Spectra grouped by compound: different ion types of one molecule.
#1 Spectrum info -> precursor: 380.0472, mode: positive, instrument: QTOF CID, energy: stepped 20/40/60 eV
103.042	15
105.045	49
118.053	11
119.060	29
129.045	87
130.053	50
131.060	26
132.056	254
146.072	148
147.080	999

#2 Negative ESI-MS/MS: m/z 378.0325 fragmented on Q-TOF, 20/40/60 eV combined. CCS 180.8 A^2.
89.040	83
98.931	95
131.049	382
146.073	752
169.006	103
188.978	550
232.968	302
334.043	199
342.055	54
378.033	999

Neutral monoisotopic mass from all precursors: 379.0399 from 380.0472 as [M+H]+; 379.0398 from 378.0325 as [M-H]-.
FORMULA: C16H14ClN3O4S
FRAGMENTS: from the [M-H]- precursor, 334.043 C15H13ClN3O2S-; 232.968 C8H6ClO4S-; 188.978 C7H6ClO2S-; 169.006 C8H6ClO2-; 146.073 C8H8N3-
SMILES: CNc1ccc(C#N)cc1NS(=O)(=O)c1cc(C(=O)O)cc(C)c1Cl
